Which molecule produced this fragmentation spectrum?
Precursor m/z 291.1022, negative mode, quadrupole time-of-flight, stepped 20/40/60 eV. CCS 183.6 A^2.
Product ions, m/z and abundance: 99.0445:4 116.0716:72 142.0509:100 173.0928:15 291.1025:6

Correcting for [M-H]-, the parent compound comes out at 291.1022 + 1.0073 = 292.1095 Da.
39 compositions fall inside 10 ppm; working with C11H20N2O5S (+0.6 ppm; RDBE 3).
Explaining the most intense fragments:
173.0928 C7H13N2O3-, loss of C4H6O2S
142.0509 C6H8NO3-, loss of C5H11NO2S
116.0716 C5H10NO2-, loss of C6H9NO3S
99.0445 C5H7O2-, loss of C6H12N2O3S
Parts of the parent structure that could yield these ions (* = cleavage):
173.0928 *N(C)C(=O)NC(C(=O)O)C(C)C
142.0509 *C(=O)NC(C(=O)O)C(C)C
116.0716 *NC(C(=O)O)C(C)C
99.0445 *C(C(=O)O)C(C)C
In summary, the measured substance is CC(C)C(NC(=O)N(C)C1CCS(=O)(=O)C1)C(=O)O, of composition C11H20N2O5S.
